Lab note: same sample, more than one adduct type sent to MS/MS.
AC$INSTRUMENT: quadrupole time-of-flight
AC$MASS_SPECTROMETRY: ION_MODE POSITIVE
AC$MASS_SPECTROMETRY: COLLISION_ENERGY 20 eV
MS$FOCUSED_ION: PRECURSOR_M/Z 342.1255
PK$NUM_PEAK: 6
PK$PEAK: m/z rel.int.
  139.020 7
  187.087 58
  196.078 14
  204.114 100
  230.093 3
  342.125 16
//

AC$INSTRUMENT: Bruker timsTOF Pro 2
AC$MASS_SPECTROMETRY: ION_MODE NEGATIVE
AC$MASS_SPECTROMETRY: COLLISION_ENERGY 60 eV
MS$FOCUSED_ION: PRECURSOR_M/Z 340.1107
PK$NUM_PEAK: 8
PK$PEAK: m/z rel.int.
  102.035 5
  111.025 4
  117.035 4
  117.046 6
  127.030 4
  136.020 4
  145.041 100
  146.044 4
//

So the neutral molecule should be 341.1182 from 342.1255 as [M+H]+, 341.1180 from 340.1107 as [M-H]-.
formula: C18H16FN3O3
fragments: from the [M-H]- precursor, 136.020 C7H3FNO-; 127.030 C8H3N2-; 117.046 C7H5N2-; 111.025 C6H4FO-
smiles: CC(Cn1ncc2ccccc2c1=O)NC(=O)c1ccc(F)cc1O
